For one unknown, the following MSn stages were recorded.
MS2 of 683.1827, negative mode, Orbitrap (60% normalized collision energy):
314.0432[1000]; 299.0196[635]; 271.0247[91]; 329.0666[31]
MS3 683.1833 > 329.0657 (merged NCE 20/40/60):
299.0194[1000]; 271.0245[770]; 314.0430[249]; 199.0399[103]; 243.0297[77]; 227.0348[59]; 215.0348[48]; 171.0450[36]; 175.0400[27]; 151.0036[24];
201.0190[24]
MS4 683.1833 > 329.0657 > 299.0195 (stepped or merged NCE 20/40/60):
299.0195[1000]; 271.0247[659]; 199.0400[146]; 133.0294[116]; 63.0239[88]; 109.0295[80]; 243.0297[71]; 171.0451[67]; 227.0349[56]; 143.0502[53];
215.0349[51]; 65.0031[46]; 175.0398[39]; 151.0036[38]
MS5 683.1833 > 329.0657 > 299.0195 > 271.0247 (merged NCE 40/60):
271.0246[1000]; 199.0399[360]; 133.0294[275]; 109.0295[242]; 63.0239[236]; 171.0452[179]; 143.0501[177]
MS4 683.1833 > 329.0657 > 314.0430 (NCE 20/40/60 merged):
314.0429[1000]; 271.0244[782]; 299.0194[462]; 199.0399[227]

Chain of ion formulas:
C30H35O18- -(C13H22O11)-> C17H13O7- -(C2H6)-> C15H7O7- -(CO)-> C14H7O6-
C30H35O18- -(C13H22O11)-> C17H13O7- -(CH3)-> C16H10O7-
1. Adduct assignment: [M+HCOO]-
2. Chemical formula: C29H34O16
3. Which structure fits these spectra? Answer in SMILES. COc1cc(O)c2c(=O)c(OC3OC(COC4OC(C)C(O)C(O)C4O)C(O)C(O)C3O)c(-c3ccc(OC)c(O)c3)oc2c1
4. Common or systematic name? Ombuoside
5. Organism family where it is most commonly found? Cucurbitaceae
